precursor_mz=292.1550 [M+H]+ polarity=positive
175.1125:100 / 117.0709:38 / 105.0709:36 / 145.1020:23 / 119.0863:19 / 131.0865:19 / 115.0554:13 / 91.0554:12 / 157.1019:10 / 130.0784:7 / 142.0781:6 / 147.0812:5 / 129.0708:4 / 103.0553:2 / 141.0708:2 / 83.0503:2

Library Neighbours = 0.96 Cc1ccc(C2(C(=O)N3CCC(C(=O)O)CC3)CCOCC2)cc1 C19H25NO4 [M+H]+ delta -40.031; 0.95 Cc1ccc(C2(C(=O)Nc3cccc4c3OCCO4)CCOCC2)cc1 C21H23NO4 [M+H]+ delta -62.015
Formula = C16H21NO4
Precursor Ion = C16H22NO4+
Fragments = 175.1125 C12H15O+, 117.0709 C9H9+, 105.0709 C8H9+
Smiles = Cc1ccc(C2(C(=O)N(C)CC(=O)O)CCOCC2)cc1
Instrument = Bruker timsTOF Pro 2
Collision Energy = 20/40/60 eV combined
Ccs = 162.8
